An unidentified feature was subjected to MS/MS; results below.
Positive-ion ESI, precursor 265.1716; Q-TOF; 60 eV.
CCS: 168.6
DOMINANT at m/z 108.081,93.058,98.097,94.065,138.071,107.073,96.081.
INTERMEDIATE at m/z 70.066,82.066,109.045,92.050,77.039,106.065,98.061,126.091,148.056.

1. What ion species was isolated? [M+H]+
2. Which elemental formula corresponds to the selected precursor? C15H22FN2O+
3. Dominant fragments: 138.071 C8H9FN+, 108.081 C7H10N+, 98.097 C6H12N+, 94.065 C6H8N+, 93.058 C6H7N+
4. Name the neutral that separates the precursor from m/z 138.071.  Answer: C7H13NO
5. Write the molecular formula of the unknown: C15H21FN2O
6. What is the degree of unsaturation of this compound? 6
7. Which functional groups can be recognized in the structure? amide, tertiary amine, benzene ring, piperidine, aryl fluoride
8. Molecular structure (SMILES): CCc1cc(NC(=O)C2CCN(C)CC2)ccc1F
